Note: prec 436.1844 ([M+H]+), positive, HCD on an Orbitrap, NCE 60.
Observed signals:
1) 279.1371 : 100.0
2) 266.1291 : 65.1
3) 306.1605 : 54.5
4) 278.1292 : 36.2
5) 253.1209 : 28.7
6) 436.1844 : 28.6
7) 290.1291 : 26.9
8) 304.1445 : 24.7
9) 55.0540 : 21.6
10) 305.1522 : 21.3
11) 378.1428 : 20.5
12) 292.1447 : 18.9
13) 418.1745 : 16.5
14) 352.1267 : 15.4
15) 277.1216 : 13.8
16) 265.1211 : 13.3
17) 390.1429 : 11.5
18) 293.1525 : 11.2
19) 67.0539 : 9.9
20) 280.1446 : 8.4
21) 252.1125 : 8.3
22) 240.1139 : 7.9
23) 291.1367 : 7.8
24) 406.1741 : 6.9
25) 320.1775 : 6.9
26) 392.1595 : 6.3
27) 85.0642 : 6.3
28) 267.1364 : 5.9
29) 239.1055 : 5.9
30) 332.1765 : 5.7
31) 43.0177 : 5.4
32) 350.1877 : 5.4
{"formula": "C22H24F3N3O3", "smiles": "Cc1cc(-c2ccc3nc(C4CCOCC4)n(CCOC(F)(F)F)c3c2)cn(C)c1=O"}
